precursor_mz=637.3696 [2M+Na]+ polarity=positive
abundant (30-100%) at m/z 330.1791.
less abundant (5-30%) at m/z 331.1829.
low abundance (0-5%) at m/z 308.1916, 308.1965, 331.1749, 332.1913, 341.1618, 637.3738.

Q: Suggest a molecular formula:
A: C16H25N3O3
Q: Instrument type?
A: Bruker timsTOF Pro 2
Q: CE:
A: 20 eV
Q: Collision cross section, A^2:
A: 241.3
